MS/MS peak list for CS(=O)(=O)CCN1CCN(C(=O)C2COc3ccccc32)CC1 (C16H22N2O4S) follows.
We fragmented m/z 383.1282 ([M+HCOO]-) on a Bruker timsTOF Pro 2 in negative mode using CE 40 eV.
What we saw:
major: m/z 231.1151
moderate: m/z 109.0776 / 119.0467 / 147.0436 / 162.0218 / 188.0650
minor: m/z 147.0398
Ion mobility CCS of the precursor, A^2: 191.8
